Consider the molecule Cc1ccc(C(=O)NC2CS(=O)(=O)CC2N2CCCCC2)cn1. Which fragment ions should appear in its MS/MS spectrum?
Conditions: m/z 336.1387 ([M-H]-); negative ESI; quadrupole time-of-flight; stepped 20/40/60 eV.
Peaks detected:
63.9632: 4 / 92.0511: 28 / 134.0612: 3 / 135.0564: 11 /
161.0724: 50 / 174.0602: 3 / 177.0671: 12 / 187.0877: 4 /
251.0503: 8 / 272.1769: 9 / 336.1392: 100
CCS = 182.9
